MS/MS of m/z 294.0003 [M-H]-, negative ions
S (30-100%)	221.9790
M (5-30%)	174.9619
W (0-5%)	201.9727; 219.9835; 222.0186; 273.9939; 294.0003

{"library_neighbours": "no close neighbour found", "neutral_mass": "295.0081", "candidate_formulas": "C5H12Cl2FN5O2S (+1.0 ppm), C10H11ClFNO4S (-1.9 ppm), C12H10NO4PS (+2.6 ppm), C11H12ClF2NS2 (+2.7 ppm), C11H6FN3O4S (+4.3 ppm); 29 CHNOPSFCl formulas within 5 ppm", "formula": "C10H11ClFNO4S", "fragments": "174.9619 C6H4ClO2S-", "groups": "carboxylic acid; sulfonamide; benzene ring; aryl fluoride; aryl chloride", "smiles": "CN(CCC(=O)O)S(=O)(=O)c1ccc(Cl)cc1F", "instrument": "Orbitrap ID-X", "collision_energy": "20% (normalized)"}
